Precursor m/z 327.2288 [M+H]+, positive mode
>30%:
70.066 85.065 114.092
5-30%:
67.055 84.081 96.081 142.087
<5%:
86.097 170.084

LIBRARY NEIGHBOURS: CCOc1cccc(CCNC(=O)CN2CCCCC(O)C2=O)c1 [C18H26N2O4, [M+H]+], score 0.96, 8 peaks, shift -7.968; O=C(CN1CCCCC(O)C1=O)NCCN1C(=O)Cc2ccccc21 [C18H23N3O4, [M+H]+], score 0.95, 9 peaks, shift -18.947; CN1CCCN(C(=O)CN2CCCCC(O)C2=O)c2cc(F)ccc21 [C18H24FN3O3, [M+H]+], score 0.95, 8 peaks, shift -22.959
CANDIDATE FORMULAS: C10H30N8O2S (+0.9 ppm), C17H30N2O4 (+3.0 ppm), C12H31ClN6O2 (+5.6 ppm), C22H30O2 (-9.4 ppm); 18 CHNOPSFCl formulas within 10 ppm
FORMULA: C17H30N2O4
FRAGMENTS: 142.087 C7H12NO2+; 114.092 C6H12NO+; 96.081 C6H10N+; 85.065 C5H9O+; 84.081 C5H10N+; 70.066 C4H8N+; 67.055 C5H7+
GROUPS: amide, lactam, alcohol, methoxy
SMILES: COC1CCC(CCNC(=O)CN2CCCCC(O)C2=O)CC1
INSTRUMENT: Bruker timsTOF Pro 2
COLLISION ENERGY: 60 eV
CCS: 172.9
